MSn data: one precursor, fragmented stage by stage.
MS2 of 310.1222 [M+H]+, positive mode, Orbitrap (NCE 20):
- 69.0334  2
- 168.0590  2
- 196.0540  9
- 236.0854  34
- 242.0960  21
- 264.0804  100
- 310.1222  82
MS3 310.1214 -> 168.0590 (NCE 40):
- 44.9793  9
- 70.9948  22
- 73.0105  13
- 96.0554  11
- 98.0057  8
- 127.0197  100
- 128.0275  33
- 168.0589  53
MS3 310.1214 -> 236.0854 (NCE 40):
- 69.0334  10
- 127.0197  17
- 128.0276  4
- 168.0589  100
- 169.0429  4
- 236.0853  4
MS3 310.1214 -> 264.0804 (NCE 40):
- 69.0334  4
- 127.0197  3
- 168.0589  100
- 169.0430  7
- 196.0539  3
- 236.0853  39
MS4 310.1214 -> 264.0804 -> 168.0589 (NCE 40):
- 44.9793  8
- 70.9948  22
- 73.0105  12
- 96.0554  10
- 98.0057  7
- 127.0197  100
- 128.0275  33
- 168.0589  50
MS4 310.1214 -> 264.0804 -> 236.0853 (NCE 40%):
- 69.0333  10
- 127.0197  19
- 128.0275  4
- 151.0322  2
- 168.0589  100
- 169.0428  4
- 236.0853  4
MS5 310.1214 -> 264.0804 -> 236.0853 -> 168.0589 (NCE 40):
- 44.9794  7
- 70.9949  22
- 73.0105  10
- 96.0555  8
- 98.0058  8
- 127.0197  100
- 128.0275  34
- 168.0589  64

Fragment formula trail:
C14H20N3O3S+ -(C7H10O3)-> C7H10N3S+
C14H20N3O3S+ -(C3H6O2)-> C11H14N3OS+
C14H20N3O3S+ -(C2H6O)-> C12H14N3O2S+ -(C5H4O2)-> C7H10N3S+
C14H20N3O3S+ -(C2H6O)-> C12H14N3O2S+ -(CO)-> C11H14N3OS+ -(C4H4O)-> C7H10N3S+
FORMULA: C14H19N3O3S
SMILES: CCOC(=O)C(CC)Sc1ccc(NC(=O)C2CC2)nn1
